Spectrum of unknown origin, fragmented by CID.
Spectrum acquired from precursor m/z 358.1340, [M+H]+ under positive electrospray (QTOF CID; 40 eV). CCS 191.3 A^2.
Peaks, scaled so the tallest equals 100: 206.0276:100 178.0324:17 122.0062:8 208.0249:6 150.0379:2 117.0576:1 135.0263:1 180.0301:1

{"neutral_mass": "357.1259", "fragments": "206.0276 C10H8NO2S+, 178.0324 C9H8NOS+, 122.0062 C6H4NS+", "formula": "C17H19N5O2S", "groups": "amide, lactam, thioether, benzene ring, pyrrolidine", "smiles": "Cc1nc(C2CCN(C(=O)c3ccc4c(c3)NC(=O)C(C)S4)C2)n[nH]1"}
